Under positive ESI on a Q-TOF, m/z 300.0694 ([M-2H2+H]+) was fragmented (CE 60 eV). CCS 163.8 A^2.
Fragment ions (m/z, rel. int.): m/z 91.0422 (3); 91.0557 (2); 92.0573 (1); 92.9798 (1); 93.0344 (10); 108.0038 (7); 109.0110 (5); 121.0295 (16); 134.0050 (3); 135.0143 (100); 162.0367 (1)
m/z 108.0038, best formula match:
C6H4S+
Which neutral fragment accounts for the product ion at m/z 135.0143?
C9H9O3
What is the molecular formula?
C16H17NO3S
Total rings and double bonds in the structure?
9
What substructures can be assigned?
carboxylic acid, tertiary amine, benzene ring, thiophene
Proposed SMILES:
c1csc2c1CN(CCOc1ccccc1C(=O)O)CC2
Give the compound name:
2-(2-{4H,5H,6H,7H-thieno[3,2-c]pyridin-5-yl}ethoxy)benzoic acid
